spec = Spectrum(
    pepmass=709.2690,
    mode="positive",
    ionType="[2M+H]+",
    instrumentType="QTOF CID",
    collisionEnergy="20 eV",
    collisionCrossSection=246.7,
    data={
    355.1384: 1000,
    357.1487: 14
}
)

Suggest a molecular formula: C16H17F3N4O2.
